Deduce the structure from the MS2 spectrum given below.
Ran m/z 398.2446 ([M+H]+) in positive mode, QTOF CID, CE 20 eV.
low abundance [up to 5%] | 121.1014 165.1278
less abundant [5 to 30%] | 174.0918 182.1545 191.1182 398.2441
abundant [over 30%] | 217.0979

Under [M+H]+, neutral M equals 398.2446 - 1.0073 = 397.2373 Da.
The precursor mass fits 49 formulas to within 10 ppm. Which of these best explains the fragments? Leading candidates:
C16H31N9OS +0.2 ppm, 100%
C23H31N3O3 +2.0 ppm, 100%
C18H32ClN7O +4.1 ppm, 100%
C17H32N7O2P +4.6 ppm, 100%
Rather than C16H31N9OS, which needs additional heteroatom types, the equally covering C23H31N3O3 is selected (+2.0 ppm, RDBE 10).
Peak-by-peak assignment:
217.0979 C12H13N2O2+, loss of C11H19NO
191.1182 C11H15N2O+, loss of C12H17NO2
182.1545 C11H20NO+, loss of C12H12N2O2
174.0918 C11H12NO+, loss of C12H20N2O2
165.1278 C11H17O+, loss of C12H15N3O2
Fragment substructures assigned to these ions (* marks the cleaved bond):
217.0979 *C(=O)NCCN1CCc2ccccc2C1=O
191.1182 *NCCN1CCc2ccccc2C1=O
182.1545 *N1CC2(CCC2)C1C1CCOCC1
174.0918 *CCN1CCc2ccccc2C1=O
Conclusion: 1-(oxan-4-yl)-N-[2-(1-oxo-1,2,3,4-tetrahydroisoquinolin-2-yl)ethyl]-2-azaspiro[3.3]heptane-2-carboxamide, C23H31N3O3, O=C1c2ccccc2CCN1CCNC(=O)N1CC2(CCC2)C1C1CCOCC1.
